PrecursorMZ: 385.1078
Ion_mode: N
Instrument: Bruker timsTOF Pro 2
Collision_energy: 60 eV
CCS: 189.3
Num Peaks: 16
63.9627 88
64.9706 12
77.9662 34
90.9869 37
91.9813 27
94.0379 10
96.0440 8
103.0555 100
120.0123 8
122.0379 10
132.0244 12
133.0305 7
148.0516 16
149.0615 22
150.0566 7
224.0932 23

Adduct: [M-H]-
Neutral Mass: 386.1148
Precursor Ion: C16H21N2O7S-
Fragments: 103.0555 C8H7-; 90.9869 C2H3O2S-; 63.9627 O2S-
Formula: C16H22N2O7S
Rdbe: 7
Groups: carboxylic acid, amide, methoxy, sulfonamide, benzene ring
Smiles: COc1ccc(C(CC(=O)O)NC(=O)CN2CCCS2(=O)=O)cc1OC
